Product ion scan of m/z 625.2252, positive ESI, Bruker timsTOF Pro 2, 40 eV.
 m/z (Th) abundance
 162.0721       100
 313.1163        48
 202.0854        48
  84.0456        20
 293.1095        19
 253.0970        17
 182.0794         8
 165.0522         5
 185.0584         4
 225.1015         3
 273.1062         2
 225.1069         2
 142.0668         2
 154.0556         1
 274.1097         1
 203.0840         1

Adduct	[2M+H]+
Formula	C15H15F3N2O2
Fragments	313.1163 C15H16F3N2O2+, 293.1095 C15H15F2N2O2+, 84.0456 C4H6NO+
Smiles	O=C1CCC(C(=O)NC2CC2c2ccccc2C(F)(F)F)N1
